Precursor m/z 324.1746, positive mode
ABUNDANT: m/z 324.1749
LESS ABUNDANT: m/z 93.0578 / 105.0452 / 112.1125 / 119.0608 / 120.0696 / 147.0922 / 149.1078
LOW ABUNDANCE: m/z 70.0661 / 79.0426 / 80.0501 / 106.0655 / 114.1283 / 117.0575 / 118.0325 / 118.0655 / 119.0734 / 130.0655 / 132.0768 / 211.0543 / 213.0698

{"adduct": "[M+H]+", "neutral_mass": "323.1667", "formula": "C16H25N3O2S", "fragments": "147.0922 C9H11N2+, 120.0696 C7H8N2+, 119.0608 C7H7N2+", "groups": "sulfonamide; pyridine; piperidine; pyrrolidine", "smiles": "CCC1CCN(S(=O)(=O)N2CCCC2c2cccnc2)CC1", "instrument": "Bruker timsTOF Pro 2", "collision_energy": "stepped 20/40/60 eV", "ccs": "179.8"}
